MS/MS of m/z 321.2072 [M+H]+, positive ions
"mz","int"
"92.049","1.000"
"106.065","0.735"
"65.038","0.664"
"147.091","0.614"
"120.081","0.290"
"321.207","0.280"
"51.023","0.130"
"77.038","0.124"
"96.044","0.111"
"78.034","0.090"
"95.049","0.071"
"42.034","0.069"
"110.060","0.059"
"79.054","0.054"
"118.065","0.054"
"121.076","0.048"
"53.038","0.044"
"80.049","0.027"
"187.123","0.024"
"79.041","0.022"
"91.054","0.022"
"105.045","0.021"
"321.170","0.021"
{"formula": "C20H24N4", "fragments": "147.091 C9H11N2+; 106.065 C7H8N+; 92.049 C6H6N+", "diagnostic_ions": "77.038 = phenyl", "rdbe": "11", "smiles": "CC(C)(C)c1nc2ccccc2n1C1CN(Cc2cccnc2)C1", "name": "2-tert-butyl-1-{1-[(pyridin-3-yl)methyl]azetidin-3-yl}-1H-1,3-benzodiazole", "instrument": "Orbitrap ID-X, MSn scans merged into one pseudo-MS2", "collision_energy": "stepped or merged NCE 20/30/40/60"}
